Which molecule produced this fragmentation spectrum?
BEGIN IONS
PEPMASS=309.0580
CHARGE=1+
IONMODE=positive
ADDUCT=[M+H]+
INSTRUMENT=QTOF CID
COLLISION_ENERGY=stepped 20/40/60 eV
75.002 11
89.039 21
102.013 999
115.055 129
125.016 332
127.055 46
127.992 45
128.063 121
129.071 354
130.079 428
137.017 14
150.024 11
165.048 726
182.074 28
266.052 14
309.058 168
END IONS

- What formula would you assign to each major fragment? 130.079 C10H10+, 129.071 C10H9+, 128.063 C10H8+, 127.055 C10H7+, 115.055 C9H7+, 102.013 C2H4N3S+
- What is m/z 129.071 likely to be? C10H9+
- Anyone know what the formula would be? C13H13ClN4OS
- Structural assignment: O=C(Nc1nncs1)NC(c1ccc(Cl)cc1)C1CC1
